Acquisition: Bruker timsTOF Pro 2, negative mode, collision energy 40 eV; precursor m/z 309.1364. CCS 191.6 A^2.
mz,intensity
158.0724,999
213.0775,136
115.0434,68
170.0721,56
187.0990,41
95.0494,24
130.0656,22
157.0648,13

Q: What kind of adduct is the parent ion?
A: [M-H]-
Q: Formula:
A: C17H18N4O2
Q: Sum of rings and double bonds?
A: 11
Q: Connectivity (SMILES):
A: C(Cc1nc(-c2ccccc2)n[nH]1)NC(=O)c1ccc(CC)o1
